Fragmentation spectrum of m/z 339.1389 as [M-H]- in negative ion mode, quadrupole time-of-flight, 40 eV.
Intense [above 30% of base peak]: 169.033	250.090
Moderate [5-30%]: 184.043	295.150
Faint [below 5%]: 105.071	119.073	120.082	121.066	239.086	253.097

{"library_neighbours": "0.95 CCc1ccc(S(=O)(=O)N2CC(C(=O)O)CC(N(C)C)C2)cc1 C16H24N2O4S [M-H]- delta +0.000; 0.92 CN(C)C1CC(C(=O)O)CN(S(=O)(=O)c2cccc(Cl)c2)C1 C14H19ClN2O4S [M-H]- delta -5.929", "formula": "C16H24N2O4S", "fragments": "250.090 C13H16NO2S-; 184.043 C8H10NO2S-; 169.033 C8H9O2S-", "smiles": "Cc1ccc(S(=O)(=O)N2CC(C(=O)O)CC(N(C)C)C2)cc1C", "name": "5-(dimethylamino)-1-(3,4-dimethylbenzenesulfonyl)piperidine-3-carboxylic acid"}
